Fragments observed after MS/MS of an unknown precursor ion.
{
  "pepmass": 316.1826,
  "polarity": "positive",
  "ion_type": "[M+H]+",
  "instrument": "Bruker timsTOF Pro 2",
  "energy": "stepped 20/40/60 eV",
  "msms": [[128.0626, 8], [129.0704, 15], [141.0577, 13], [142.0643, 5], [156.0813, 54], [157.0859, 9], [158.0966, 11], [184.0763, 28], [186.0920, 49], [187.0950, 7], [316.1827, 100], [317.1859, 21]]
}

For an [M+H]+ ion, the uncharged species has mass 316.1826 - 1.0073 = 315.1753 Da.
Accurate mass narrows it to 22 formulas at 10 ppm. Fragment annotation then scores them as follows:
C18H22FN3O +2.0 ppm, 81%
C8H20F3N9O +3.3 ppm, 47%
C21H21N3 +5.6 ppm, 45%
Selected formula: C18H22FN3O (error +2.0 ppm, RDBE 9).
Proposed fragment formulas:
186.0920 C12H12NO+, loss of C6H11FN2
184.0763 C12H10NO+, loss of C6H13FN2
158.0966 C11H12N+, loss of C7H11FN2O
156.0813 C11H10N+, loss of C7H13FN2O
141.0577 C10H7N+, loss of C8H16FN2O
So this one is 3-(6-fluoro-6-methyl-1,4-diazepane-1-carbonyl)-2,7-dimethylquinoline, C18H22FN3O, with SMILES Cc1ccc2cc(C(=O)N3CCNCC(C)(F)C3)c(C)nc2c1.
Stereochemistry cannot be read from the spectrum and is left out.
